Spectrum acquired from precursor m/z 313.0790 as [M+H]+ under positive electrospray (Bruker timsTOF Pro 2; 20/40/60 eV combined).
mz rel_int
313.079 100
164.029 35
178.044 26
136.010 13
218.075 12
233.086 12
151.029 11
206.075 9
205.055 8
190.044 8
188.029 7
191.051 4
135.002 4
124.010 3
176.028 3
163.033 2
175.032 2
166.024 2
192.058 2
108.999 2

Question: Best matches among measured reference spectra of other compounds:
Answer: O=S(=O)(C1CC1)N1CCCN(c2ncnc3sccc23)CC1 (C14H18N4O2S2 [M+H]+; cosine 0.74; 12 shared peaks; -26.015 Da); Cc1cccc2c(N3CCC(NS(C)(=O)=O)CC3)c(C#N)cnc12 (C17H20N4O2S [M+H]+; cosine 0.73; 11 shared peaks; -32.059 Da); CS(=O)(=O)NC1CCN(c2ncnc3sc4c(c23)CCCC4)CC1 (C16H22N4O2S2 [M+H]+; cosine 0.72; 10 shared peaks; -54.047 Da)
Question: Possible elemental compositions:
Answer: C12H16N4O2S2 (+0.8 ppm), C10H16O11 (+7.9 ppm), C16H12N2O5 (-9.3 ppm); 70 CHNOPSFCl formulas within 10 ppm
Question: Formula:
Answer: C12H16N4O2S2
Question: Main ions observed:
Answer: 178.044 C8H8N3S+; 164.029 C7H6N3S+; 136.010 C6H4N2S+
Question: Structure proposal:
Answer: CS(=O)(=O)NC1CCN(c2ncnc3sccc23)CC1
